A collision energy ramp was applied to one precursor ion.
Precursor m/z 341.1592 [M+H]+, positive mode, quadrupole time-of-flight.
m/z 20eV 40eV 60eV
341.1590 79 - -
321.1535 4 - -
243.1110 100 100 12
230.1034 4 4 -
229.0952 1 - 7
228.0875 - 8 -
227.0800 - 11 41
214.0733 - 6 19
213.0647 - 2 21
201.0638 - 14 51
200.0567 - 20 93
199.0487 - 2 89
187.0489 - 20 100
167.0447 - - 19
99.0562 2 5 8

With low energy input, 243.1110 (C12H14F3N2+) is the prominent product ion; with high energy input, 187.0489 (C8H6F3N2+) is.
fragments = 243.1110 C12H14F3N2+, 227.0800 C11H10F3N2+, 213.0647 C10H8F3N2+, 201.0638 C9H8F3N2+, 200.0567 C9H7F3N2+, 199.0487 C9H6F3N2+, 187.0489 C8H6F3N2+
formula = C16H19F3N4O
smiles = CCc1nnc(CNc2cc(C(F)(F)F)ccc2N2CCCC2)o1
